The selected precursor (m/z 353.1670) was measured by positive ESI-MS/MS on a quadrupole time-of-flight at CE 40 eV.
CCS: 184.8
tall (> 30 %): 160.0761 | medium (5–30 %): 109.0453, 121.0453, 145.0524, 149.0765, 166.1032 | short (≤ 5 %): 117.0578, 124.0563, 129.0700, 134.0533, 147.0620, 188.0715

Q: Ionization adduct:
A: [M+H]+
Q: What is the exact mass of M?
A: 352.1587
Q: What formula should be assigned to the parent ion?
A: C21H22FN2O2+
Q: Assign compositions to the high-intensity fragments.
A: 166.1032 C10H13FN+; 160.0761 C10H10NO+; 149.0765 C10H10F+; 145.0524 C9H7NO+; 109.0453 C7H6F+
Q: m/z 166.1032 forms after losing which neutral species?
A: C11H9NO2
Q: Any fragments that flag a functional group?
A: 109.0453 = fluorobenzyl
Q: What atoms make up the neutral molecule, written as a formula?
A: C21H21FN2O2
Q: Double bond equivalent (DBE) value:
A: 12
Q: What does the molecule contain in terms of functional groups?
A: amide, methoxy, benzene ring, indole, aryl fluoride
Q: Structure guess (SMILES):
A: COc1ccc2[nH]cc(CC(=O)NCC3(c4ccccc4F)CC3)c2c1
